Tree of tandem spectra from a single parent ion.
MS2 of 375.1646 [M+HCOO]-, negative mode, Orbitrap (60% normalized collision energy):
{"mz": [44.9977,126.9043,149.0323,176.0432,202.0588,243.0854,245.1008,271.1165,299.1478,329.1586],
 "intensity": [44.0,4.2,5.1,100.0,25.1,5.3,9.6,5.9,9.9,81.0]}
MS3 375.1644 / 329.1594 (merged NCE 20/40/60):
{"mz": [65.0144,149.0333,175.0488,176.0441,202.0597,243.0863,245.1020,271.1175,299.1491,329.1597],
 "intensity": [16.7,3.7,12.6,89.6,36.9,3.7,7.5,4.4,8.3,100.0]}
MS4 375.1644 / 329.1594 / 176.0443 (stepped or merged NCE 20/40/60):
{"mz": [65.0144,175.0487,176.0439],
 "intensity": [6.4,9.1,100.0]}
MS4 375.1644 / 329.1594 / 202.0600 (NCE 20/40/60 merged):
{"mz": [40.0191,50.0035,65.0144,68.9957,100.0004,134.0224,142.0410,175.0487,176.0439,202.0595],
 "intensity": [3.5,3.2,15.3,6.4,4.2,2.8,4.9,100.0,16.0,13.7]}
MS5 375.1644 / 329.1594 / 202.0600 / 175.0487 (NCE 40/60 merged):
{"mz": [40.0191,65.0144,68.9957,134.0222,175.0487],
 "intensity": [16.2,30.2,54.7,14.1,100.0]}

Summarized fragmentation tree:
C16H22F3N4O3-, minus CH2O2 gives C15H20F3N4O-, minus C9H15NO gives C6H5F3N3-
C16H22F3N4O3-, minus CH2O2 gives C15H20F3N4O-, minus C7H13NO gives C8H7F3N3-, minus CHN gives C7H6F3N2-
Q: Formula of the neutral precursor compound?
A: C15H21F3N4O
Q: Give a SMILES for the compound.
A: Cc1nc(NC2CCN(C3CCOCC3)C2)cc(C(F)(F)F)n1
